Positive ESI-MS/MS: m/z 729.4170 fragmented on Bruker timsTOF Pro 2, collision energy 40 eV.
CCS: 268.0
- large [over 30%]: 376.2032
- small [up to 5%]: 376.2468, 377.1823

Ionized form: [2M+Na]+
Empirical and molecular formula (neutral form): C18H31N3O2S
Looking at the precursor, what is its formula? C36H62N6NaO4S2+
Determine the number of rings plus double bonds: 5
